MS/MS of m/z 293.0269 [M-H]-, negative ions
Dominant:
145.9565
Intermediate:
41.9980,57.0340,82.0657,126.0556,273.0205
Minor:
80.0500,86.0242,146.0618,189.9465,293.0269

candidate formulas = C10H4F6N4 (+0.5 ppm), C11H13Cl2FN2O2 (+1.2 ppm), C9H6N6O6 (-2.4 ppm), C7H15ClO10 (-4.1 ppm); 34 CHNOPSFCl formulas within 5 ppm
formula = C11H13Cl2FN2O2
fragments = 145.9565 C5H2Cl2N-; 82.0657 C5H8N-; 41.9980 CNO-
name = (R)-4,6-DICHLORO-N-(2-FLUORO-3-HYDROXY-3-METHYLBUTYL)NICOTINAMIDE
smiles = Clc1cc(Cl)c(C(=O)NCC(F)C(C)(C)O)cn1
instrument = Orbitrap ID-X
collision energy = NCE 30
